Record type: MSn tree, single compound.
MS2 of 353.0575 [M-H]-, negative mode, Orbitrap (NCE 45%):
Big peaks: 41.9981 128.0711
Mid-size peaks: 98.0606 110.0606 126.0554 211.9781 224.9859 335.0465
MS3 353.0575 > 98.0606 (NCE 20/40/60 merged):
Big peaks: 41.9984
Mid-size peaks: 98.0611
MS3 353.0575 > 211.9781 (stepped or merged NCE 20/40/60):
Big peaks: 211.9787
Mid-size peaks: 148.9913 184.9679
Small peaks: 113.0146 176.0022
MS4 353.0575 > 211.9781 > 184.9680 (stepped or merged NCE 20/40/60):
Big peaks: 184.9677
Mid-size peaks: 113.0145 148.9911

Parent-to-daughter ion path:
C15H15Cl2N4O2- -(C10H7Cl2N3O)-> C5H8NO-
C15H15Cl2N4O2- -(C7H11NO2)-> C8H4Cl2N3- -(CHN)-> C7H3Cl2N2-
1. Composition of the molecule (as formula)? C15H16Cl2N4O2
2. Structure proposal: NC(=O)C1(CNc2cnc3cc(Cl)c(Cl)cc3n2)CCOCC1
